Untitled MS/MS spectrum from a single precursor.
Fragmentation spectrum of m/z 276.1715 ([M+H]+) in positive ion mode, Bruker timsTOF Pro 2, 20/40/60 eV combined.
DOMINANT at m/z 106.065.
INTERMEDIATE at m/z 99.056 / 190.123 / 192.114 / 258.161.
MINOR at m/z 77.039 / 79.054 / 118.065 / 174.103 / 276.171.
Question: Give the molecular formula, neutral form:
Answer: C15H21N3O2
Question: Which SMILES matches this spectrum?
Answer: CCC(C)C(=O)Nc1ccccc1CN1CCNC1=O
